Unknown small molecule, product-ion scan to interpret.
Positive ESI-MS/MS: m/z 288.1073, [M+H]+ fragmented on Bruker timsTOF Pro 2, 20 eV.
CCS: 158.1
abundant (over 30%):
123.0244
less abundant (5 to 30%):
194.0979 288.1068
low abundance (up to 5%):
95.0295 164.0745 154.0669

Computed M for [M+H]+: 288.1073 - 1.0073 = 287.1000
Within 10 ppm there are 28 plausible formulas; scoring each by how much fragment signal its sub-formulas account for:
C13H16ClF2N3 -0.2 ppm, 100%
C11H12F3N5O +2.2 ppm, 100%
C13H18FNO3S +3.1 ppm, 100%
C14H11F2N5 +6.2 ppm, 100%
Fragment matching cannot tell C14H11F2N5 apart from C13H18FNO3S; the correct formula is C13H18FNO3S (+3.1 ppm, RDBE 5).
Here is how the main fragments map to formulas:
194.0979 C11H13FNO+, loss of C2H6O2S
164.0745 C6H14NO2S+, loss of C7H5FO
123.0244 C7H4FO+, loss of C6H15NO2S
95.0295 C6H4F+, loss of C7H15NO3S
Cleaved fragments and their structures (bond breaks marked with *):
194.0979 *CC(C)N(C)C(=O)c1cccc(F)c1
164.0745 *N(C)C(C)CS(=O)(=O)CC
123.0244 *C(=O)c1cccc(F)c1
95.0295 *c1cccc(F)c1
These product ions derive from O=C(c1cccc(F)c1)N(C)C(C)CS(=O)(=O)CC, molecular formula C13H18FNO3S.
